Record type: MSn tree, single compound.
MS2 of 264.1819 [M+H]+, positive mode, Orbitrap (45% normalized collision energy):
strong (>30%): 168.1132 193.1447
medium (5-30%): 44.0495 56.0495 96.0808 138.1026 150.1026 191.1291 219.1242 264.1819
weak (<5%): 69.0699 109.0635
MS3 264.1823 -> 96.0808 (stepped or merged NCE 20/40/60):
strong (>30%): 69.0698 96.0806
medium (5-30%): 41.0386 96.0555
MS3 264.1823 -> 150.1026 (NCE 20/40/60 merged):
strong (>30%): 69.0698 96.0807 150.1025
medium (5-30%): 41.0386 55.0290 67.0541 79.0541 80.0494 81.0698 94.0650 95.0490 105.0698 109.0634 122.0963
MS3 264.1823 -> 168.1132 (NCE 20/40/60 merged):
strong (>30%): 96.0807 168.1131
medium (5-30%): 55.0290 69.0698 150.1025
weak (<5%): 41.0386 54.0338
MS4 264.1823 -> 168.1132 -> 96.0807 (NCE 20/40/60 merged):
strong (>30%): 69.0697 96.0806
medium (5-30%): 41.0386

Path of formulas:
C13H22N5O+ -(C5H10N2O)-> C8H12N3+
formula: C13H21N5O
name: 3-cyclopentyl-N-ethyl-5H,6H,7H,8H-[1,2,4]triazolo[4,3-a]pyrazine-7-carboxamide
smiles: CCNC(=O)N1CCn2c(nnc2C2CCCC2)C1
